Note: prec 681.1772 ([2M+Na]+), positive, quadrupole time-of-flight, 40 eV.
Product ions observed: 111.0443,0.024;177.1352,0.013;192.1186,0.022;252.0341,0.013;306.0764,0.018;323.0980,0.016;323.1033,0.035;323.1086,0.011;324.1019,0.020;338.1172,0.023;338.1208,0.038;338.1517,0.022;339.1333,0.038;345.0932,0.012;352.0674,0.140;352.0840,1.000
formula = C14H19NO6S
groups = carboxylic acid, methoxy, sulfonamide, benzene ring, morpholine
smiles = COc1ccc(S(=O)(=O)N2CCOCC2C)cc1CC(=O)O
